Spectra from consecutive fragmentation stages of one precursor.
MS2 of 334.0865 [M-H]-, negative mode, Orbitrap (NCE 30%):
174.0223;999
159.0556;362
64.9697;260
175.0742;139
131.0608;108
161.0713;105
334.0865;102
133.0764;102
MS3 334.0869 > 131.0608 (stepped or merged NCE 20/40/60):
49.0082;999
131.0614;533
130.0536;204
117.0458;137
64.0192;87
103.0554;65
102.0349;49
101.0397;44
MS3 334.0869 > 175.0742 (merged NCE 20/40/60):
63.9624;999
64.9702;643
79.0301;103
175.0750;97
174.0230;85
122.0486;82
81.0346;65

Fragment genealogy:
C15H16N3O4S- -(C7H9NO4S)-> C8H7N2-
Provide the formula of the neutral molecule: C15H17N3O4S
Structure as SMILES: c1(-c2n[nH]c(C)c2C)ccc(S(=O)(=O)NCc2ccc(C)o2)o1
Proposed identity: 5-(3,4-DIMETHYL-1H-PYRAZOL-5-YL)-N-[(5-METHYLFURAN-2-YL)METHYL]FURAN-2-SULFONAMIDE
